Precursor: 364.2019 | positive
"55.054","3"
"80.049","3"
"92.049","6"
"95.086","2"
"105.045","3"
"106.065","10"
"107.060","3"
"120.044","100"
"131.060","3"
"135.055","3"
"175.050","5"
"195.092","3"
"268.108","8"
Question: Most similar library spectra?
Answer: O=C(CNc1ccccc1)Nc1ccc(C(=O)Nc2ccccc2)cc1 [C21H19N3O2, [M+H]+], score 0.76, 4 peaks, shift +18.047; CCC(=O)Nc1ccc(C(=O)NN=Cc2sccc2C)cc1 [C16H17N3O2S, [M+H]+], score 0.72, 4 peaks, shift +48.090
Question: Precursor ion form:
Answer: [M+H]+
Question: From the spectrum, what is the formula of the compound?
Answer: C22H25N3O2
Question: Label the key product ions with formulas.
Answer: 268.108 C15H14N3O2+, 175.050 C9H7N2O2+, 120.044 C7H6NO+, 106.065 C7H8N+, 92.049 C6H6N+, 80.049 C5H6N+
Question: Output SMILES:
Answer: C1CCCC(CN2C(=O)CN(c3ccccc3)C(=O)C2c2cccnc2)C1
Question: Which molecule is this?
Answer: 4-(CYCLOHEXYLMETHYL)-1-PHENYL-3-(PYRIDIN-3-YL)PIPERAZINE-2,5-DIONE
Question: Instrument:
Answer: Orbitrap ID-X
Question: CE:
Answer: NCE 60%
